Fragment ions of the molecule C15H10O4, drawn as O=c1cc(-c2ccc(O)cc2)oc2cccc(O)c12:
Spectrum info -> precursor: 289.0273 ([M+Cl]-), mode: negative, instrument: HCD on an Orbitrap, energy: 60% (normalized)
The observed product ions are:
41.003  4
91.018  20 C6H3O-
117.034  100 C8H5O-
133.029  21 C8H5O2-
135.008  28
209.060  2 C14H9O2-
253.050  23 C15H9O4-
